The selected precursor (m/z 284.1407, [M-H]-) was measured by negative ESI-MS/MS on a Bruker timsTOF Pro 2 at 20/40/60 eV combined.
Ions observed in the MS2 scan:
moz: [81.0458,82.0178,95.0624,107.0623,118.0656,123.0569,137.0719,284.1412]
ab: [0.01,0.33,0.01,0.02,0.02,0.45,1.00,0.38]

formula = C16H19N3O2
smiles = Cc1ccccc1CNC(=O)Cn1cnc(C)c(C)c1=O
